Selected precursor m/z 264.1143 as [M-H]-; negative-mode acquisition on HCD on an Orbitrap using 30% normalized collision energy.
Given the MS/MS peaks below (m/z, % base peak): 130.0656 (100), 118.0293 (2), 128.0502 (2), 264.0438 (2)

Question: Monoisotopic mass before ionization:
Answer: 265.1215
Question: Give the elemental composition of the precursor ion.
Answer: C16H14N3O-
Question: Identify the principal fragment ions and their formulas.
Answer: 130.0656 C9H8N-
Question: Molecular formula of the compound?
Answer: C16H15N3O
Question: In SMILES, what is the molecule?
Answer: Cc1ccncc1NC(=O)C(C)c1cccc(C#N)c1
